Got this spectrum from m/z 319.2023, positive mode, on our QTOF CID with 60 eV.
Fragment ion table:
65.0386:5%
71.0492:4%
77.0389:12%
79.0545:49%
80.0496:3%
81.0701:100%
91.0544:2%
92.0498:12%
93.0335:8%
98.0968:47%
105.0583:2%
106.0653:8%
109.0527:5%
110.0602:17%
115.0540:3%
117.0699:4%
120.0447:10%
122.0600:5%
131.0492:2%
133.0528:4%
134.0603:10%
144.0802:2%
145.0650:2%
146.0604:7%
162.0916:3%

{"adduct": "[M+H]+", "neutral_mass": "318.1943", "precursor_ion": "C18H27N2O3+", "fragments": "134.0603 C8H8NO+, 120.0447 C7H6NO+, 110.0602 C6H8NO+, 98.0968 C6H12N+, 92.0498 C6H6N+, 81.0701 C6H9+, 79.0545 C6H7+, 77.0389 C6H5+", "diagnostic_ions": "77.0389 = phenyl", "formula": "C18H26N2O3", "rdbe": "7", "groups": "amide; aniline nitrogen; benzene ring", "smiles": "CC(=O)NC1CCC(Nc2ccccc2OC2CCOC2)CC1"}
